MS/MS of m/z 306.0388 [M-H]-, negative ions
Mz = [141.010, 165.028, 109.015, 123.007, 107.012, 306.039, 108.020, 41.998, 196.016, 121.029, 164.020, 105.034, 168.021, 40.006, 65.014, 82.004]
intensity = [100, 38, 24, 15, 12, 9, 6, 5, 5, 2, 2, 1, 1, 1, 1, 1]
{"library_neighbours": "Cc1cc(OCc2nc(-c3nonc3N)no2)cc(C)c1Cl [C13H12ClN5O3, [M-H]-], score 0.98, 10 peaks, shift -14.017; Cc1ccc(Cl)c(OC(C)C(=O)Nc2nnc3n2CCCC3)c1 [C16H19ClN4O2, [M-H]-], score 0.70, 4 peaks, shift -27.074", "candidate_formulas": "C10H14FN3O3S2 (0.0 ppm), C11H14ClNO7 (+0.6 ppm), C12H10ClN5O3 (-3.7 ppm), C13H13N3O2S2 (+3.8 ppm); 35 CHNOPSFCl formulas within 5 ppm", "formula": "C12H10ClN5O3", "smiles": "c1cc(Cl)cc(C)c1OCc1nc(-c2nonc2N)no1", "instrument": "Orbitrap ID-X", "collision_energy": "merged NCE 15/20/60"}
